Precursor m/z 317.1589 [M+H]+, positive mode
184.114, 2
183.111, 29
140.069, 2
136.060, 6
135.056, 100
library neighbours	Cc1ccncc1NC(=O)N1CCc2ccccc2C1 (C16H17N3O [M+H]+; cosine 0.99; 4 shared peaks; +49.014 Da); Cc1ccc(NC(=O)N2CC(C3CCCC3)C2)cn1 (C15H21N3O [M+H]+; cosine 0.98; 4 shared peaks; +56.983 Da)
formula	C14H19F3N4O
fragments	183.111 C7H14F3N2+, 135.056 C7H7N2O+
groups	tertiary amine; urea; pyridine; trifluoromethyl
smiles	Cc1cc(NC(=O)N2CCCN(CC(F)(F)F)CC2)ccn1
instrument	Bruker timsTOF Pro 2
collision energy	stepped 20/40/60 eV
ccs	169.2
